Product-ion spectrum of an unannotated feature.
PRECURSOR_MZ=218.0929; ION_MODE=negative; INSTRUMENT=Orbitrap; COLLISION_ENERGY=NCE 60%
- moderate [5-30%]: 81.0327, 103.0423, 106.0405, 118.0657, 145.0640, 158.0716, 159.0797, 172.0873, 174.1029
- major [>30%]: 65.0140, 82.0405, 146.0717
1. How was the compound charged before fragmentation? [M-H]-
2. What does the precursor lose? CO2 (carbon dioxide) to 174.1029, CH2O2 (formic acid (or H2O + CO)) to 172.0873, C2H4O2 (acetic acid) to 158.0716
3. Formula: C11H13N3O2
4. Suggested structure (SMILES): Cc1nc2ccnn2c(C)c1CCC(=O)O
